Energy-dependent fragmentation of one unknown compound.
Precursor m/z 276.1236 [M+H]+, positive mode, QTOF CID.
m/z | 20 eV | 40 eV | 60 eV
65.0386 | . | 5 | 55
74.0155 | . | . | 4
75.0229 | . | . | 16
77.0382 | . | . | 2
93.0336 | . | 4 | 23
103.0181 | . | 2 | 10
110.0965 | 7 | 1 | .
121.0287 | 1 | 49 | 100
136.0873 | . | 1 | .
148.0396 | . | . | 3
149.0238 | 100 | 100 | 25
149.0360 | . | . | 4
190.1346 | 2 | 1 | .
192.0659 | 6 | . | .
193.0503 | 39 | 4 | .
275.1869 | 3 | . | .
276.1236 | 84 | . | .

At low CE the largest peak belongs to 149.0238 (C8H5O3+); by high CE, 121.0287 (C7H5O2+) is largest.
1. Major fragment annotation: 193.0503 C10H9O4+, 149.0238 C8H5O3+, 121.0287 C7H5O2+, 93.0336 C6H5O+, 75.0229 C6H3+, 65.0386 C5H5+
2. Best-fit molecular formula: C15H17NO4
3. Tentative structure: C12CCCC1N(C(=O)c1cccc(C(=O)O)c1)CCO2
